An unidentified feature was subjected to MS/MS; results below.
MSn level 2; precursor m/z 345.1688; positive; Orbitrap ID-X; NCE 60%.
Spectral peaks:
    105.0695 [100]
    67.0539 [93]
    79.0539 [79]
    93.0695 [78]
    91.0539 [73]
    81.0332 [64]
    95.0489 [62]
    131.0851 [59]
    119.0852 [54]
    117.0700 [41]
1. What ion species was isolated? [M+H-H2O]+
2. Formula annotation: C20H26O6
3. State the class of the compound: Terpene lactones
4. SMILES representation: CC1CC(O)C23COC(O)C2CCCC3C12CC(c1ccoc1)OC2=O
5. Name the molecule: Teukotschyn
6. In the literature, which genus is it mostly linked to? Teucrium
